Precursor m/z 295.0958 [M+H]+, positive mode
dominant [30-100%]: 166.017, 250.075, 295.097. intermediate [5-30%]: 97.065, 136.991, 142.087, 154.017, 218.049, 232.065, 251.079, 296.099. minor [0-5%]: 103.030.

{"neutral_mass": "294.0884", "candidate_formulas": "C13H15ClN4O2 (+0.6 ppm), C11H16F6S (+2.8 ppm), C7H16F2N2O8 (+3.6 ppm), C8H15FN6O3S (-8.5 ppm); 48 CHNOPSFCl formulas within 10 ppm", "formula": "C13H15ClN4O2", "precursor_ion": "C13H16ClN4O2+", "fragments": "250.075 C12H13ClN3O+; 232.065 C12H11ClN3+; 166.017 C7H5ClN3+", "neutral_losses": "CH3NO (formamide (or NH3 + CO)) to 250.075", "rdbe": "8", "smiles": "N#Cc1cnc(N2CCC(C(O)C(N)=O)CC2)c(Cl)c1", "instrument": "Bruker timsTOF Pro 2", "collision_energy": "20/40/60 eV combined", "ccs": "163.9"}
